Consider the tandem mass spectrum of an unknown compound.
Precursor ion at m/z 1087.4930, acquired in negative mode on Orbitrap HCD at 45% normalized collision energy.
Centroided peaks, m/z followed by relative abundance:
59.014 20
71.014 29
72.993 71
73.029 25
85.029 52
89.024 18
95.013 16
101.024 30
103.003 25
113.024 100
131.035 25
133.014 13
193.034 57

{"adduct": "[M-H]-", "neutral_mass": "1088.5040", "precursor_ion": "C52H79O24-", "fragments": "193.034 C6H9O7-, 113.024 C5H5O3-, 72.993 C2HO3-", "diagnostic_ions": "113.024 = hexuronic-acid or hexose ring fragment; 59.014 = acetate or sugar cross-ring ion", "formula": "C52H80O24", "rdbe": "13", "class": "Terpene glycosides", "np_class": "Terpenoids / Triterpenoids / Oleanane triterpenoids", "groups": "carboxylic acid; ester; alcohol; glycoside", "smiles": "CC1OC(OC2C(OC(=O)C34CCC(C)(C)CC3C3=CCC5C6(C)CC(O)C(OC7OC(C(=O)O)C(O)C(O)C7O)C(C)(C(=O)O)C6CCC5(C)C3(C)CC4)OCC(O)C2O)C(O)C(O)C1OC1OCC(O)C(O)C1O", "name": "3-GluA-28-Xyl(1-4)Rha(1-2)Ara Medicagenic acid (NMR)"}
